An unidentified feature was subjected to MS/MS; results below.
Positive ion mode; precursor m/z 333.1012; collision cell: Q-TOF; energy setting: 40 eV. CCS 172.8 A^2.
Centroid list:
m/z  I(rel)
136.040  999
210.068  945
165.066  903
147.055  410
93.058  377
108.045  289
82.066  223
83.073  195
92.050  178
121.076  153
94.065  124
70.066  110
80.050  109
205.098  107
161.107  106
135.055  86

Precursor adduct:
[M+H]+
Neutral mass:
332.0928
What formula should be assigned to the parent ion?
C17H18ClN2O3+
Fragment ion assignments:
210.068 C11H13ClNO+; 165.066 C8H9N2O2+; 147.055 C8H7N2O+; 136.040 C7H6NO2+; 108.045 C6H6NO+; 93.058 C6H7N+; 83.073 C5H9N+; 82.066 C5H8N+
Label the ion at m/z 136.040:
C7H6NO2+
Which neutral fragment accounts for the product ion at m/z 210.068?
C6H5NO2
Can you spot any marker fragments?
70.066 = pyrrolinium (proline/pyrrolidine immonium)
Predicted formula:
C17H17ClN2O3
Total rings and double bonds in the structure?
10
Structural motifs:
carboxylic acid, tertiary amine, benzene ring, pyridine, pyrrolidine, aryl chloride
Structure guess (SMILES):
O=C(O)c1cccnc1CN1CCC(Oc2ccccc2Cl)C1
